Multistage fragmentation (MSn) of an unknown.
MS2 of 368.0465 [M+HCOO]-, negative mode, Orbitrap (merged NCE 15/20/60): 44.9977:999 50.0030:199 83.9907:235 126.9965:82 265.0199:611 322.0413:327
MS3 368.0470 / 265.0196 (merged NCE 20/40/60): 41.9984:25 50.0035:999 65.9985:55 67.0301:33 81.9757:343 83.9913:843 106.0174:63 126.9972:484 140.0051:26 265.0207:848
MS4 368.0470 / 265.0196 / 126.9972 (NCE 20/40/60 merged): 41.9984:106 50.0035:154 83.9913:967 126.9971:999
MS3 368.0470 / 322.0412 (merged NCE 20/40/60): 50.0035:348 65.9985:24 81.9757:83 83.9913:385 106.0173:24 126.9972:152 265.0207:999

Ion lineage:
C15H15ClN3O4S-, minus C3H5NO3 gives C12H10ClN2OS-, minus C8H7Cl gives C4H3N2OS-
C15H15ClN3O4S-, minus CH2O2 gives C14H13ClN3O2S-
1. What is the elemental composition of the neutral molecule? C14H14ClN3O2S
2. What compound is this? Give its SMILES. CNC(=O)c1nc(C(=O)NCCc2ccc(Cl)cc2)cs1
3. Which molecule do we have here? N4-[2-(4-CHLOROPHENYL)ETHYL]-N2-METHYL-1,3-THIAZOLE-2,4-DICARBOXAMIDE
